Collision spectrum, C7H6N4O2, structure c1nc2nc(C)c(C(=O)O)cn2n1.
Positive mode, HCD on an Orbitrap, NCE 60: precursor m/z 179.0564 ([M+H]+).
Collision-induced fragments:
mass/charge	abundance	Annotation
151.0614	1.00	C6H7N4O+
66.0335	0.95
133.0507	0.88	C6H5N4+
106.0398	0.51
68.0240	0.32
111.0551	0.31
109.0507	0.23
135.0664	0.21	C6H7N4+
93.0445	0.21
86.0033	0.16
52.0180	0.15
79.0288	0.12
78.0335	0.09
54.0336	0.09
56.0492	0.07
81.0444	0.07
